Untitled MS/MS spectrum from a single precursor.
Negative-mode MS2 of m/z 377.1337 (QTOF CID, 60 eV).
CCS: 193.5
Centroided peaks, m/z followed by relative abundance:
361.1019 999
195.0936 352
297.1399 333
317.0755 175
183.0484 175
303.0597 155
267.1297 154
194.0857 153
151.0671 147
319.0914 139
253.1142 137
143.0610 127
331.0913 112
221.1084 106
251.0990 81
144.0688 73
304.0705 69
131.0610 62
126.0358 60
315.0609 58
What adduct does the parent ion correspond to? [M-H]-. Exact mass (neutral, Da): 378.1413. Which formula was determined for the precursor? C19H22FN2O3S-. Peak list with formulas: 361.1019 C18H18FN2O3S-, 331.0913 C17H16FN2O2S-, 304.0705 C15H13FN2O2S-, 195.0936 C10H12FN2O-, 183.0484 C9H11O2S-, 151.0671 C8H8FN2-, 143.0610 C9H7N2-, 131.0610 C8H7N2-. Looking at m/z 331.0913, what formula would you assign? C17H16FN2O2S-. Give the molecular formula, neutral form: C19H23FN2O3S. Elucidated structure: CC(C)c1ccc(S(=O)(=O)Nc2cc(F)cc(N3CCOCC3)c2)cc1.
